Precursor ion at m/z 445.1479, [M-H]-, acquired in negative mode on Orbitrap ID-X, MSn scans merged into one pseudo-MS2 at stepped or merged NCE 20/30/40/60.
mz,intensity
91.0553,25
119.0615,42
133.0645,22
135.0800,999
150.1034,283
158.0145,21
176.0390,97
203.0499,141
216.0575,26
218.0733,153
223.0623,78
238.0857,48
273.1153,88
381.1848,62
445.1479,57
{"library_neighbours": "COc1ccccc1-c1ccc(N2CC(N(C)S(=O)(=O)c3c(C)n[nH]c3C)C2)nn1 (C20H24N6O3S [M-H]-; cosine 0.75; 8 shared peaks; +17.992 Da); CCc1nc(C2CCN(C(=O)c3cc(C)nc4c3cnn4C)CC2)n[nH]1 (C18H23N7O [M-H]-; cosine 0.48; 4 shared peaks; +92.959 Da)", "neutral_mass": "446.1536", "formula": "C20H23FN6O3S", "smiles": "COc1ccc(-c2ncnc(N3CC(N(C)S(=O)(=O)c4c(C)n[nH]c4C)C3)c2F)cc1"}
